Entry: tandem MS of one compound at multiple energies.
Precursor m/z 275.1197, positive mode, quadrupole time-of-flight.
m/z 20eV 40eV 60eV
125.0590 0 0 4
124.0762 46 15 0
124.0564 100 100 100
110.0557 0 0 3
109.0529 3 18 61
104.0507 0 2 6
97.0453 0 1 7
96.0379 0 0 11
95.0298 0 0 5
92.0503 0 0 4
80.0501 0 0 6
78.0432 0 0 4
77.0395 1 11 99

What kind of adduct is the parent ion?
[M+H]+
Top-ranked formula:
C15H15FN2O2
Which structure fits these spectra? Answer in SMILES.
COc1ccccc1NC(=O)CNc1ccccc1F
Identified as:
2-[(2-fluorophenyl)amino]-N-(2-methoxyphenyl)acetamide
